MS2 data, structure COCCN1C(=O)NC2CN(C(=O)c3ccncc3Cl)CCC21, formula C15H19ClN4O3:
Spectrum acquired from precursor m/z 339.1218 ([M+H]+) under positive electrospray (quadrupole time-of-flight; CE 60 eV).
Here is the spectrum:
139.9903=1.00(C6H3ClNO+) 111.9954=0.96(C5H3ClN+) 97.0402=0.06(C4H5N2O+) 84.9848=0.25 76.0193=0.08(C5H2N+)
Ion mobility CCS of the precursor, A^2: 170.9
